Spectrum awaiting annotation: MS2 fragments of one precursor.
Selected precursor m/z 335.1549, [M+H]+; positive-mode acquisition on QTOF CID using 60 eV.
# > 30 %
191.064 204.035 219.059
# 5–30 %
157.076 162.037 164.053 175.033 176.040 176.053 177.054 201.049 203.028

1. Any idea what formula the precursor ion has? C16H23N4O2S+
2. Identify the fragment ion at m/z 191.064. C10H11N2S+
3. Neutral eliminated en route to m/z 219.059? C5H12N2O
4. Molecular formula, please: C16H22N4O2S
5. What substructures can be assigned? amide, nitrile, urea, thioether, pyridine
6. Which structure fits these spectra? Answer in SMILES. Cc1cc(C)c(C#N)c(SC(C)C(=O)NC(=O)NCC(C)C)n1
